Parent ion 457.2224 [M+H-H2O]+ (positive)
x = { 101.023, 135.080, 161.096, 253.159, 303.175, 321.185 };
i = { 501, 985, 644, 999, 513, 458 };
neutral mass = 474.2254
formula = C26H34O8
fragments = 303.175 C22H23O+, 253.159 C18H21O+, 161.096 C11H13O+, 135.080 C9H11O+, 101.023 C4H5O3+
name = Methylprednisolone hemisuccinate
smiles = CC1CC2C(C(O)CC3(C)C2CCC3(O)C(=O)COC(=O)CCC(=O)O)C2(C)C=CC(=O)C=C12
instrument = Orbitrap ID-X
collision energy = NCE 20
